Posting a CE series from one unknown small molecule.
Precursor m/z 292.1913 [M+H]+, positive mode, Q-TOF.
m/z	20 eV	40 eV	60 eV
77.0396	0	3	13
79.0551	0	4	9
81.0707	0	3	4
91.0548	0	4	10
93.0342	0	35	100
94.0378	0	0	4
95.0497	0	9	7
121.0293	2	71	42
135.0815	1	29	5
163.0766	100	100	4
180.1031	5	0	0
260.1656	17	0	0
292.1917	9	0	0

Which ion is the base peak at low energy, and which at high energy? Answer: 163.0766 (C10H11O2+) and 93.0342 (C6H5O+), respectively.
- Assign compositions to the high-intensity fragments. 260.1656 C16H22NO2+, 163.0766 C10H11O2+, 135.0815 C9H11O+, 121.0293 C7H5O2+, 93.0342 C6H5O+, 91.0548 C7H7+, 77.0396 C6H5+
- Elemental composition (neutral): C17H25NO3
- Elucidated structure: CCCOc1cccc(C(=O)NCC2(COC)CCC2)c1
- Compound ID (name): N-{[1-(methoxymethyl)cyclobutyl]methyl}-3-propoxybenzamide
